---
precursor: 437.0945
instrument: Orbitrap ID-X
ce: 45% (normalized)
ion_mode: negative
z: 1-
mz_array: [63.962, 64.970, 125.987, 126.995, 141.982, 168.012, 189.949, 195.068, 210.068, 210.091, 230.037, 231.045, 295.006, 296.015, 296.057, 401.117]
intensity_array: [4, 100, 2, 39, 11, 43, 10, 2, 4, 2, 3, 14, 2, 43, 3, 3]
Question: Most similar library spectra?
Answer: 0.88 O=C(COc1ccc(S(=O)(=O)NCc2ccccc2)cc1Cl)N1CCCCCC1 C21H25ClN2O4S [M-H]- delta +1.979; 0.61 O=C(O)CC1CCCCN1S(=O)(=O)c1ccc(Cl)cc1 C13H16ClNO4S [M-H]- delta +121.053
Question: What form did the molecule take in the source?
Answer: [M-H]-
Question: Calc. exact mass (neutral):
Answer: 438.1016
Question: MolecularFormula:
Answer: C20H23ClN2O5S
Question: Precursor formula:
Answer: C20H22ClN2O5S-
Question: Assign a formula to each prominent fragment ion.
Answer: 296.015 C13H11ClNO3S-; 168.012 C7H6NO2S-; 64.970 HO2S-
Question: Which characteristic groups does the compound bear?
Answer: amide, sulfonamide, benzene ring, aryl chloride
Question: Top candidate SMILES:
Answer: O=C(COc1ccc(S(=O)(=O)NCc2ccccc2)cc1Cl)NCC1CCCO1
